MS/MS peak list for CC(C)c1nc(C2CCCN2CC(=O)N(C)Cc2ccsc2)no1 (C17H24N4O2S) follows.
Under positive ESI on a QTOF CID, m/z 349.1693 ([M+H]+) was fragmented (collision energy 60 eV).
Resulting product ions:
124.0878:25 113.0056:30 99.0066:47 97.0108:999 85.0109:34 84.0808:61 82.0652:789 80.0495:61 70.0651:45 67.0418:23
Collision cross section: 183.9
